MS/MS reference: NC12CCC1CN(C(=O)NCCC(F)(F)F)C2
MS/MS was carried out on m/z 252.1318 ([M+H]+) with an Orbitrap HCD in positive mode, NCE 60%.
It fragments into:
mz,intensity
42.0337,10
53.0384,3
54.0336,3
55.0540,26
56.0129,6
56.0493,3
67.0539,9
68.0492,31
69.0444,7
69.0696,9
70.0284,9
79.0539,48
80.0492,6
81.0570,23
82.0648,5
85.0393,19
94.0648,34
95.0488,15
96.0805,61
97.0393,100
